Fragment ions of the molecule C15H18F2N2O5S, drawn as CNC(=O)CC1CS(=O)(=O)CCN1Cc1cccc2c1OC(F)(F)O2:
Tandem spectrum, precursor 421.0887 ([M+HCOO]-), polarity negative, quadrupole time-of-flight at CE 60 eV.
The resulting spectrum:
**+++ (30-100%)** 78.9859 [CH3O2S-] / 91.0185 [C6H3O-] / 119.0162 [C4H7O2S-] / 144.0407
**++ (5-30%)** 63.9619 [O2S-] / 91.0307 / 118.0292 [C7H4NO-] / 119.0485 [C8H7O-] / 158.0570 / 159.0653 / 161.0795 / 247.0576
Collision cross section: 189.4
